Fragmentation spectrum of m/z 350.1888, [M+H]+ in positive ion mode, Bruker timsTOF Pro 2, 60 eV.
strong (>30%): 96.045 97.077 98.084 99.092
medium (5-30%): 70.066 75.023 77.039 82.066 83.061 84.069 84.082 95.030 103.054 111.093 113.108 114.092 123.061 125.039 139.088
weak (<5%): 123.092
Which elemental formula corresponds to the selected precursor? C18H25FN3O3+
Main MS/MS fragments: 99.092 C5H11N2+; 98.084 C5H10N2+; 97.077 C5H9N2+; 96.045 C5H6NO+; 83.061 C4H7N2+
Which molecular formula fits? C18H24FN3O3
rdbe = 8
Functional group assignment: alcohol, tertiary amine, benzene ring, piperazine, aryl fluoride
Name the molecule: 1-(4-fluorophenoxy)-3-{4-[(3-methyl-1,2-oxazol-5-yl)methyl]piperazin-1-yl}propan-2-ol
Enter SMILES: Cc1cc(CN2CCN(CC(O)COc3ccc(F)cc3)CC2)on1
